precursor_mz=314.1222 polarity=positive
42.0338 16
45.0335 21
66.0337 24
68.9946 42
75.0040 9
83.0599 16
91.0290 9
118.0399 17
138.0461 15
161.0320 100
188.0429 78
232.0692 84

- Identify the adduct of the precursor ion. [M+H]+
- What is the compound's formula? C13H14F3N5O
- double_bond_equivalents: 8
- Structure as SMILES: Cc1nc(C(=O)NCCn2ccnc2C)cc(C(F)(F)F)n1
- MS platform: Orbitrap ID-X, MSn scans merged into one pseudo-MS2
- Which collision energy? stepped or merged NCE 20/30/40/60
